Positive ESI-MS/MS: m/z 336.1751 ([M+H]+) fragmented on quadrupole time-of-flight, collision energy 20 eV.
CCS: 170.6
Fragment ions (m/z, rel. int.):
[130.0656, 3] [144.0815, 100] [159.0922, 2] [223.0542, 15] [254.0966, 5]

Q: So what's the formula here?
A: C17H25N3O2S
Q: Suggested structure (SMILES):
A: N(CCc1c[nH]c2ccccc12)S(=O)(=O)N(C)C1CCCCC1
